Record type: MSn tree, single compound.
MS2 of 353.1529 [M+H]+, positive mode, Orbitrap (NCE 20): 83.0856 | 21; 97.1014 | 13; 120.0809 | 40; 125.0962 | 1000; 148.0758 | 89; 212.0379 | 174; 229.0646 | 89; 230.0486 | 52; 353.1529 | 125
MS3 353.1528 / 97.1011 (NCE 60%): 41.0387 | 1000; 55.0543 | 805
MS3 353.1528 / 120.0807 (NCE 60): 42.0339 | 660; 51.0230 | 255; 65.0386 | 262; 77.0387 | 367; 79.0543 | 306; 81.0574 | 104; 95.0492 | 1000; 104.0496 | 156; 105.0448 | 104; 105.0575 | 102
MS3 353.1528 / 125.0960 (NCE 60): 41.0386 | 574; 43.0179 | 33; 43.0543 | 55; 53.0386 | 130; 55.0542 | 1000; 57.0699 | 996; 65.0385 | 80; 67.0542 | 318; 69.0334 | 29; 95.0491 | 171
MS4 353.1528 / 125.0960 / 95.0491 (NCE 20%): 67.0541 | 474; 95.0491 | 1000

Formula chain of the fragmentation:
C17H25N2O4S+, minus C10H12N2O4S gives C7H13+
C17H25N2O4S+, minus C9H15NO4S gives C8H10N+
C17H25N2O4S+, minus C9H12N2O3S gives C8H13O+, minus C2H6 gives C6H7O+
Question: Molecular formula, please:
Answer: C17H24N2O4S
Question: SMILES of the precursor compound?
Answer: CN(C)C(=O)c1ccc(S(=O)(=O)NC(=O)C2C(C)(C)C2(C)C)cc1
